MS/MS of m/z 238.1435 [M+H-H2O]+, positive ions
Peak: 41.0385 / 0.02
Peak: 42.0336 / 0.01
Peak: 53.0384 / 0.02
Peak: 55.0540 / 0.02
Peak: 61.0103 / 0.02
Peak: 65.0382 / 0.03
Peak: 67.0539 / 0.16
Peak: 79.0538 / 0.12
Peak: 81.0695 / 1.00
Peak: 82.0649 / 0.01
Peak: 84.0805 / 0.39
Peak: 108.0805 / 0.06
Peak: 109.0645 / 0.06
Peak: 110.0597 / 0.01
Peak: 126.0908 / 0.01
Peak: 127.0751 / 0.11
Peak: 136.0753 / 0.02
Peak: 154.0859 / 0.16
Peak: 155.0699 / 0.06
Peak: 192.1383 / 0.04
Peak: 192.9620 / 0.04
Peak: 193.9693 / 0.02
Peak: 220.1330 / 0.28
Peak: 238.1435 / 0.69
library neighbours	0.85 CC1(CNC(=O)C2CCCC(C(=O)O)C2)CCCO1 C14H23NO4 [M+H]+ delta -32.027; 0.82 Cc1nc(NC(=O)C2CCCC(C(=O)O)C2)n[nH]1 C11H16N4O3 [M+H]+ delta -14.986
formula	C13H21NO4
precursor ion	C13H20NO3+
smiles	OCC1(CNC(=O)C2CCCC(C(=O)O)C2)CC1
instrument	Orbitrap ID-X
collision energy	stepped or merged NCE 20/30/60
